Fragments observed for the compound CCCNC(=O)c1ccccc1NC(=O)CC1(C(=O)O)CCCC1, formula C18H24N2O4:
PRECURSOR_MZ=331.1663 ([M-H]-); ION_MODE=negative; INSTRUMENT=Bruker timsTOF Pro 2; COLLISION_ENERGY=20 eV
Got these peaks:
ABUNDANT (>30%): m/z 177.1032 [C10H13N2O-],313.1553 [C18H21N2O3-]
LESS ABUNDANT (5-30%): m/z 153.0554 [C8H9O3-],269.1651 [C17H21N2O-],331.1658 [C18H23N2O4-]
LOW ABUNDANCE (<5%): m/z 92.0503 [C6H6N-],161.1077 [C10H13N2-]
Ion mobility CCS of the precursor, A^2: 180.2
